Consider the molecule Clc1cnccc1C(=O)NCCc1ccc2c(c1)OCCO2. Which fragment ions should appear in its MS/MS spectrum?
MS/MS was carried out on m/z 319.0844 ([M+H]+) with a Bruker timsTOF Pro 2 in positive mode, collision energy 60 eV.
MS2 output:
+++, >30%: [78.0343 [C5H4N+], 91.0551 [C7H7+], 113.0036, 114.0114 [C5H5ClN+]]
++, 5-30%: [77.0392 [C6H5+], 87.0001, 107.0499 [C7H7O+], 111.9957 [C5H3ClN+], 115.0547 [C9H7+], 123.0450 [C7H7O2+], 130.0066, 139.9907 [C6H3ClNO+], 149.0610 [C9H9O2+], 157.0167 [C6H6ClN2O+]]
+, <5%: [120.0573, 129.0219 [C5H6ClN2+], 163.0768 [C10H11O2+]]
CCS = 176.1
